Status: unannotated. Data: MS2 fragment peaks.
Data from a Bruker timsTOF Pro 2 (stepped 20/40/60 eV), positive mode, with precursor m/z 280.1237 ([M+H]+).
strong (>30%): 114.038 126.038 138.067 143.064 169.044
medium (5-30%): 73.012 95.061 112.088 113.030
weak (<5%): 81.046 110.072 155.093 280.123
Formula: C12H17N5OS. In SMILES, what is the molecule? Cc1cnc(CCNC(=O)Nc2cn(C)nc2C)s1.
